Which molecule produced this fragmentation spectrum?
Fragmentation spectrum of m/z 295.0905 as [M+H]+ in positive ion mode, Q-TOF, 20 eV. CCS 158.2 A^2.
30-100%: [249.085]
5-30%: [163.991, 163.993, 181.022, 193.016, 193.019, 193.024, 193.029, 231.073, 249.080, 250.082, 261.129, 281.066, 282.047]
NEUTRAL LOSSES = CH2O2 (formic acid (or H2O + CO)) to 249.085
FORMULA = C11H13F3N2O4
SMILES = CCCCC(NC(=O)c1ncoc1C(F)(F)F)C(=O)O
